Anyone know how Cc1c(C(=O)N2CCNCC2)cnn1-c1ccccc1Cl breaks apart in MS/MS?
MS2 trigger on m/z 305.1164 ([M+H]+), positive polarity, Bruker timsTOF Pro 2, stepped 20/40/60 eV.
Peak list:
Minor (up to 5%): 110.9999 [C6H4Cl+]	150.0112	156.0683 [C10H8N2+]	184.0639	305.1174 [C15H18ClN4O+]
Moderate (5 to 30%): 152.0269	155.0609 [C10H7N2+]
Major (over 30%): 219.0329 [C11H8ClN2O+]
CCS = 170.1
